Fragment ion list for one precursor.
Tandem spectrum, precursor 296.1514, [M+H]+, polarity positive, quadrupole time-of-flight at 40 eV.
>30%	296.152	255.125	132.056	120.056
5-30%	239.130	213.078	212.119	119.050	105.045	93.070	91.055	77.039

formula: C16H17N5O
groups: aniline nitrogen, nitrile, pyridine, pyrrolidine
smiles: Cc1nnc(C23CCCC2CN(c2ccncc2C#N)C3)o1
name: 4-[(3aR,6aR)-3a-(5-methyl-1,3,4-oxadiazol-2-yl)-octahydrocyclopenta[c]pyrrol-2-yl]pyridine-3-carbonitrile
